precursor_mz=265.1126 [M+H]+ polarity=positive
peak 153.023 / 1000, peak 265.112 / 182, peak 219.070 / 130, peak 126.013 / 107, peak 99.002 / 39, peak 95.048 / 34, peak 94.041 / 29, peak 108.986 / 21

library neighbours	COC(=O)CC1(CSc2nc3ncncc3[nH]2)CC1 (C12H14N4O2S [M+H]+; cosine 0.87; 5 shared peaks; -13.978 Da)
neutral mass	264.1045
formula	C12H16N4OS
fragments	219.070 C10H11N4S+, 153.023 C5H5N4S+, 95.048 C6H7O+
groups	thioether; imidazole; pyrimidine
smiles	CCOC1CC(CSc2nc3ncncc3[nH]2)C1
instrument	Bruker timsTOF Pro 2
collision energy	stepped 20/40/60 eV
ccs	161.2
